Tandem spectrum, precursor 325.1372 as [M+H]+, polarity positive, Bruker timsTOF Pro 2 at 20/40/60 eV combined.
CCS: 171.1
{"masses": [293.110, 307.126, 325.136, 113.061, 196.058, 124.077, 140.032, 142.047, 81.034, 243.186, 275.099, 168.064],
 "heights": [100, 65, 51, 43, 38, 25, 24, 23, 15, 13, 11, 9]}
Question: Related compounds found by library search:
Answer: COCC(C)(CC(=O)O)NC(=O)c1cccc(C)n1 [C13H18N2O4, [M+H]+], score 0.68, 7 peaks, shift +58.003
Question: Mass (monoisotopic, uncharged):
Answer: 324.1285
Question: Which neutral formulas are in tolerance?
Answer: C16H18F2N2O3 (+4.2 ppm), C13H22F2N2O3S (-6.2 ppm), C19H17FN2O2 (+7.8 ppm); 50 CHNOPSFCl formulas within 10 ppm
Question: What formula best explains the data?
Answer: C16H18F2N2O3
Question: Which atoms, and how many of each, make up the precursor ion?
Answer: C16H19F2N2O3+
Question: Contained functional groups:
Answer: amide; lactam; methoxy; benzene ring; aryl fluoride
Question: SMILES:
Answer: COCC1(C(=O)NC2CCN(c3c(F)cccc3F)C2=O)CC1
